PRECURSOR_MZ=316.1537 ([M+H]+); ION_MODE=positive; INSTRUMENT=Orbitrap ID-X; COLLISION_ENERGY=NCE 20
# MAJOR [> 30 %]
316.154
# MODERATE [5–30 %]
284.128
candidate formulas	C18H21NO4 (-2.0 ppm), C13H21F4NO3 (+2.1 ppm), C9H20F3N7S (+3.6 ppm), C11H26FN3O2S2 (+4.4 ppm), C11H27ClN3O3P (-4.5 ppm); 18 CHNOPSFCl formulas within 5 ppm
formula	C18H21NO4
class	Phenylpropanoids and polyketides / Coumarins and derivatives
groups	ester; methoxy; tertiary amine; benzene ring; piperidine
smiles	COC(=O)C1CCN(Cc2cc(=O)oc3cc(C)ccc23)CC1
